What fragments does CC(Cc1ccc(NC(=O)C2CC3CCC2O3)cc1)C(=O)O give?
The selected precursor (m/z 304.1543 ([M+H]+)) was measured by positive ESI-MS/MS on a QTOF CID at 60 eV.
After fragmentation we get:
large (>30%): m/z 77.038 [C6H5+],79.054 [C6H7+],106.065 [C7H8N+]
medium (5-30%): m/z 81.033 [C5H5O+],105.070 [C8H9+],115.055 [C9H7+],117.058 [C8H7N+],132.081 [C9H10N+]
CCS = 176.8
